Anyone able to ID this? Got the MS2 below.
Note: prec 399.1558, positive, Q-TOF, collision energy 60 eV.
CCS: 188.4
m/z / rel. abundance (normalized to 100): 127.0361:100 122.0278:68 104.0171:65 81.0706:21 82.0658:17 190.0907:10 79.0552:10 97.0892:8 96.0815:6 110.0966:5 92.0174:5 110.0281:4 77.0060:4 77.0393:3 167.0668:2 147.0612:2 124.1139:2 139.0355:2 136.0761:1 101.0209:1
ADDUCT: [M+H]+
FORMULA: C19H24F2N2O3S
SMILES: O=C(NCC1CC1c1c(F)cccc1F)N1CCC2(CCC2)S(=O)(=O)CC1
